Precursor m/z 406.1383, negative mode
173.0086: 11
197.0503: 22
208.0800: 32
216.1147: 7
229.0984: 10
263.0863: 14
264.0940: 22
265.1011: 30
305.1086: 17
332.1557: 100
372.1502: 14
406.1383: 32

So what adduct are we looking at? [M-H]-. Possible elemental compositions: C18H25N5O2S2 (+1.5 ppm), C16H16F3N9O (+6.4 ppm), C15H26ClF4N3OS (+8.5 ppm); 147 CHNOPSFCl formulas within 10 ppm. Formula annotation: C18H25N5O2S2. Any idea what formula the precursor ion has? C18H24N5O2S2-. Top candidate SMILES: Cc1cc(C)c(NC(=O)CNC(=O)CSc2nnc(NC(C)C)s2)c(C)c1. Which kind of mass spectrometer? Bruker timsTOF Pro 2. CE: 20 eV. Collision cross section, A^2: 193.7.
